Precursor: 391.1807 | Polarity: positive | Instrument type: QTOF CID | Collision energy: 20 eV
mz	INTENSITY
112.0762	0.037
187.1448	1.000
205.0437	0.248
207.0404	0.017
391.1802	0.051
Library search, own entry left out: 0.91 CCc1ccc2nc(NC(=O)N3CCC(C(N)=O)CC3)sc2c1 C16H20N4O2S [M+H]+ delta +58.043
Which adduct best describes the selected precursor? [M+H]+
Which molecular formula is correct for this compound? C19H26N4O3S
Annotated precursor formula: C19H27N4O3S+
Ring/double-bond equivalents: 9
Moieties: amide; alcohol; urea; benzene ring; piperidine; thiazole
Proposed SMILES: C(=O)(NCCCO)C1CCN(C(=O)Nc2nc3ccc(CC)cc3s2)CC1
Compound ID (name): N1-(6-ethyl-1,3-benzothiazol-2-yl)-N4-(3-hydroxypropyl)piperidine-1,4-dicarboxamide
